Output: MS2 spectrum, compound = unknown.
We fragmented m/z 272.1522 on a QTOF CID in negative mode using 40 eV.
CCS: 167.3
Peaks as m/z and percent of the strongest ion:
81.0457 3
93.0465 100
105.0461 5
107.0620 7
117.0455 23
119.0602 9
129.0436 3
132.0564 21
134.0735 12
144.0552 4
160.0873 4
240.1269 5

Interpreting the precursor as [M-H]- gives M = 272.1522 + 1.0073, i.e. 273.1595 Da.
Of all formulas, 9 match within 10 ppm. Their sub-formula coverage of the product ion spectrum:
C14H19N5O +1.9 ppm, 92%
C11H20FN5O2 -2.3 ppm, 74%
C12H24N3O2P -4.2 ppm, 68%
Fragment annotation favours C14H19N5O, with a +1.9 ppm error and RDBE of 8.
Interpreting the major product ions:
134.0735 C7H8N3-, loss of C7H10N2O
132.0564 C7H6N3-, loss of C7H12N2O
119.0602 C7H7N2-, loss of C7H11N3O
117.0455 C7H5N2-, loss of C7H13N3O
107.0620 C6H7N2-, loss of C8H11N3O
105.0461 C6H5N2-, loss of C8H13N3O
93.0465 C5H5N2-, loss of C9H13N3O
Pieces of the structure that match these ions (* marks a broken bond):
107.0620 *Cc1cnc(C)nc1
105.0461 *Cc1cnc(C)nc1
93.0465 *c1cnc(C)nc1
Result: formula C14H19N5O, SMILES Cc1ncc(CN2CC(OC)CC2c2ncc[nH]2)cn1
Isomers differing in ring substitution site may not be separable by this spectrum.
